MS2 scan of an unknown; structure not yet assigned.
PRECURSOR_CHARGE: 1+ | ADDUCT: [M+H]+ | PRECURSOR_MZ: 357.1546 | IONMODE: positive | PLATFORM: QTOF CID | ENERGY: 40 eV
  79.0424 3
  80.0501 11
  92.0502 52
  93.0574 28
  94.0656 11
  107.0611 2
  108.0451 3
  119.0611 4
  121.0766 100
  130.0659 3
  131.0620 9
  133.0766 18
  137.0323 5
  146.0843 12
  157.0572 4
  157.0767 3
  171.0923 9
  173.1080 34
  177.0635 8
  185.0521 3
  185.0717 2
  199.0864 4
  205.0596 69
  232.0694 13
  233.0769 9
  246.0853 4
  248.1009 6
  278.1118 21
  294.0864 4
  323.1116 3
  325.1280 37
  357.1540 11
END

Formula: C16H19F3N4O2
Smiles: COC1(c2nc(CC(F)(F)F)no2)CCN(Cc2ccccn2)CC1
